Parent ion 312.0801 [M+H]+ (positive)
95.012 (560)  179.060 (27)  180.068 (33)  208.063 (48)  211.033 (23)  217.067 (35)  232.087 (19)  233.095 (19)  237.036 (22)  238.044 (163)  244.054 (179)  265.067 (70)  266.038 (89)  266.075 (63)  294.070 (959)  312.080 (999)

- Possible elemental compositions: C16H13N3O2S (-0.1 ppm), C24H9N (-2.2 ppm), C11H13F4N3OS (+4.1 ppm); 30 CHNOPSFCl formulas within 5 ppm
- what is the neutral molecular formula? C16H13N3O2S
- Top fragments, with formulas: 294.070 C16H12N3OS+, 244.054 C12H10N3OS+, 95.012 C5H3O2+
- Enter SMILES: O=C(Nc1ccccc1-c1cn2c(n1)SCC2)c1ccco1
- Which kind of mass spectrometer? Orbitrap ID-X
- CE: stepped or merged NCE 20/30/45/60
